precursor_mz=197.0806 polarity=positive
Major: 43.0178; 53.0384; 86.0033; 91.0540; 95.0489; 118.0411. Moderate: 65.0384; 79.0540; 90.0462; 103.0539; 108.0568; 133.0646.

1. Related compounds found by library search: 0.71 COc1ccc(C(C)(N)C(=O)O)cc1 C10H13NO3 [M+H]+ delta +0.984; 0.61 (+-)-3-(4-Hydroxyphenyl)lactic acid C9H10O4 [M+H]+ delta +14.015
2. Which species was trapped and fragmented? [M+H]+
3. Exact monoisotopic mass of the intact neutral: 196.0736
4. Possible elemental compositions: C8H14F2OS (-0.1 ppm), C10H12O4 (-1.2 ppm), C5H13ClN4O2 (+3.2 ppm)
5. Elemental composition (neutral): C10H12O4
6. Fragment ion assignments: 118.0411 C8H6O+, 103.0539 C8H7+, 95.0489 C6H7O+, 91.0540 C7H7+, 43.0178 C2H3O+
7. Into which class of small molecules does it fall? Carbonyl compounds
8. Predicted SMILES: COc1cc(O)c(C(C)=O)c(OC)c1
9. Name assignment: Xanthoxylin
10. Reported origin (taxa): Croton nepetifolius, Sebastiania schottiana, Zanthoxylum piasezkii, among others
11. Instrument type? Orbitrap ID-X
12. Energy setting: NCE 60%
